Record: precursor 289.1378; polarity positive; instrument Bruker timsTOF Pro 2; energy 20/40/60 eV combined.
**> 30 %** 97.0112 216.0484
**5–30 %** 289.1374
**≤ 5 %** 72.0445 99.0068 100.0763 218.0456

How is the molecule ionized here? [M+H]+
Neutral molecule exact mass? 288.1296
Neutral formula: C16H20N2OS
Assign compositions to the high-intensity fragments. 216.0484 C12H10NOS+, 100.0763 C5H10NO+, 97.0112 C5H5S+
Neutral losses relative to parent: C4H11N (diethylamine) to 216.0484
Structure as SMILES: CCN(CC)C(=O)c1ccc(NCc2cccs2)cc1
